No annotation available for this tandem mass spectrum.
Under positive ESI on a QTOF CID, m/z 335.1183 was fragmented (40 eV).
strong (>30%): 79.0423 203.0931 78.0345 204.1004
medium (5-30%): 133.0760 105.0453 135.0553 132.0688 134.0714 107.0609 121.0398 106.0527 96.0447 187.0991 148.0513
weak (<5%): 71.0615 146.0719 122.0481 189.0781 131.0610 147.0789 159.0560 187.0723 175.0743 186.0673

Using [M+H]+, the arithmetic 335.1183 - 1.0073 gives 334.1110 Da for M.
Exam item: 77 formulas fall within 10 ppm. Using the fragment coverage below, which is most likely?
C15H16ClFN6 +0.4 ppm, 100%
C15H15F5N2O +1.7 ppm, 100%
C13H12F2N8O +2.4 ppm, 100%
C15H18N4O3S +3.2 ppm, 100%
Candidates C15H18N4O3S and C15H16ClFN6 share identical fragment coverage; final call C15H18N4O3S (+3.2 ppm, RDBE 9).
Reading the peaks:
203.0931 C10H11N4O+, loss of C5H8O2S
187.0991 C10H11N4+, loss of C5H8O3S
96.0447 C5H6NO+, loss of C10H13N3O2S
79.0423 C5H5N+, loss of C10H14N3O3S
78.0345 C5H4N+, loss of C10H15N3O3S
Answer: C15H18N4O3S, C#CCCCS(=O)(=O)Nc1c(C)nn(C)c1Oc1cccnc1
